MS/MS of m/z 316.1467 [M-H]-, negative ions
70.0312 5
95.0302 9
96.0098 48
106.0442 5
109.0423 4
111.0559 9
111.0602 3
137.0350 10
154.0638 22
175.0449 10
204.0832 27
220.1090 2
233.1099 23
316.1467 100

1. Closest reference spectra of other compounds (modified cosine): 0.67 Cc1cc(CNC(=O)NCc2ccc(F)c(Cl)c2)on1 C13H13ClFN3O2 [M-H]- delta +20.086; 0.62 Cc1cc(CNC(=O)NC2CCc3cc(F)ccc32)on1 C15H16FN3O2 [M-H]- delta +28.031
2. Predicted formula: C17H20FN3O2
3. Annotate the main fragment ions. 233.1099 C13H14FN2O-; 204.0832 C12H11FNO-; 175.0449 C10H6FNO-; 154.0638 C6H8N3O2-; 137.0350 C6H5N2O2-; 111.0559 C5H7N2O-; 95.0302 C6H4F-; 70.0312 C3H4NO-
4. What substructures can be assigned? urea; benzene ring; aryl fluoride
5. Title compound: 1-[1-(4-fluorophenyl)cyclopentyl]-3-[(3-methyl-1,2-oxazol-5-yl)methyl]urea
6. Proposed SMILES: Cc1cc(CNC(=O)NC2(c3ccc(F)cc3)CCCC2)on1
7. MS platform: Bruker timsTOF Pro 2
8. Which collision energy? 20/40/60 eV combined
9. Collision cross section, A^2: 175.8
